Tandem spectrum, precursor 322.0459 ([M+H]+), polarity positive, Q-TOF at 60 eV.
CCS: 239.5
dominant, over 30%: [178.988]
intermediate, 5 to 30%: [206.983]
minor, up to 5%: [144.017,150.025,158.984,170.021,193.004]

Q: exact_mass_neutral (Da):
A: 321.0380
Q: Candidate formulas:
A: C10H12ClF4NO4 (-1.5 ppm), C13H11ClF3NO3 (+2.1 ppm), C10H18Cl2FNO3S (+5.5 ppm); 84 CHNOPSFCl formulas within 10 ppm
Q: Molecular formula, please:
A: C13H11ClF3NO3
Q: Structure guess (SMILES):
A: O=C(NC1CC(C(=O)O)C1)c1cc(C(F)(F)F)ccc1Cl
